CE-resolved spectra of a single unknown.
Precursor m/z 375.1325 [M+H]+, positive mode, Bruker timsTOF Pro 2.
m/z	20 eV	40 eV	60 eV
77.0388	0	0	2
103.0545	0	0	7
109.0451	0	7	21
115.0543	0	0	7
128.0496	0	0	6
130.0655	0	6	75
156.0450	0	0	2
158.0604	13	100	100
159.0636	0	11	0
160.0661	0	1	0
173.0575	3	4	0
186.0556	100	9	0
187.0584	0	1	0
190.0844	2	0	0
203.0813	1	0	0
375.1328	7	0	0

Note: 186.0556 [C11H8NO2+] is the top peak at low CE, replaced by 158.0604 [C10H8NO+] once the energy is high.
- Write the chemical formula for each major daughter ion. 186.0556 C11H8NO2+; 158.0604 C10H8NO+; 130.0655 C9H8N+
- What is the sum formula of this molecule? C20H17F3N2O2
- Annotation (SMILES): O=C(Cc1cc2ccccc2[nH]c1=O)NC(CC(F)(F)F)c1ccccc1
